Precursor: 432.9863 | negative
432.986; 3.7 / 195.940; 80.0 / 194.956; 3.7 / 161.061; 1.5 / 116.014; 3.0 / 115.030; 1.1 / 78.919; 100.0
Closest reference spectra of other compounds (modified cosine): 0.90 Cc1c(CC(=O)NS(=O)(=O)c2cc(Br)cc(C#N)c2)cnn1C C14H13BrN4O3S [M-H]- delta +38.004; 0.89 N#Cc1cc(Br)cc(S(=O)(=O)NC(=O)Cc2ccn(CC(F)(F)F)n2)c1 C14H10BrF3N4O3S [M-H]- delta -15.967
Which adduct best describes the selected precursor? [M-H]-
Assigned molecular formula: C18H15BrN2O4S
What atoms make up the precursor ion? C18H14BrN2O4S-
What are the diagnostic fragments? 78.919 = bromide
Contained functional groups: amide; methoxy; nitrile; sulfonamide; benzene ring; aryl bromide
Translate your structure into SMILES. COc1cccc(C2(C(=O)NS(=O)(=O)c3cc(Br)cc(C#N)c3)CC2)c1
Instrument: Orbitrap ID-X, MSn scans merged into one pseudo-MS2
Which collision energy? stepped or merged NCE 20/40/45/60
